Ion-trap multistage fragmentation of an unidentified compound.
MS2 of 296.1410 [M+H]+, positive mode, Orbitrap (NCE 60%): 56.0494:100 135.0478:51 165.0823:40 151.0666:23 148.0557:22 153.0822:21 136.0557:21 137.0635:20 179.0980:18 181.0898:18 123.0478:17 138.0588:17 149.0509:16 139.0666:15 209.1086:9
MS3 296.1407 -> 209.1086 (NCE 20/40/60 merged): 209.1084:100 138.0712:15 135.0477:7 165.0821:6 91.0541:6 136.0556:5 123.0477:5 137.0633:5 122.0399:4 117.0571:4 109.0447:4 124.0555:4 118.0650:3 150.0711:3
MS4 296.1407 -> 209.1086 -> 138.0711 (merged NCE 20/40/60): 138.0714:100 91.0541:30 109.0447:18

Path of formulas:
C14H19FN3O3+ -(C3H5NO2)-> C11H14FN2O+ -(C3H5NO)-> C8H9FN+
{"formula": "C14H18FN3O3", "smiles": "NCC1CN(c2ccc(N3CCOCC3)c(F)c2)C(=O)O1"}
